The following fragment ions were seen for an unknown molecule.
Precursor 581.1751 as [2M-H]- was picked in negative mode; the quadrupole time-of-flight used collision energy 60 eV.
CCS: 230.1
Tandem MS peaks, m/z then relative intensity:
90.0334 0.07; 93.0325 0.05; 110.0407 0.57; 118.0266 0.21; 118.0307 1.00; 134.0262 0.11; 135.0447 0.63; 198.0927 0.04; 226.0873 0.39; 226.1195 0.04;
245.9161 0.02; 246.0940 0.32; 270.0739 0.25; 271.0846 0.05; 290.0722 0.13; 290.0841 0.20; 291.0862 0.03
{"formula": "C15H14FNO4", "smiles": "CCc1cc(C)c(C(=O)Nc2cc(C(=O)O)ccc2F)o1"}
